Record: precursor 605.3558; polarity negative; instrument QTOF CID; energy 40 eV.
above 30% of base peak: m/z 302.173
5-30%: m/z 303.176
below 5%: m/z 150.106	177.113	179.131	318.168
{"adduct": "[2M-H]-", "formula": "C14H21N7O", "fragments": "302.173 C14H20N7O-; 179.131 C9H15N4-", "smiles": "CCc1nc(C2CCN(C(=O)c3cnnn3CC)CC2)n[nH]1"}
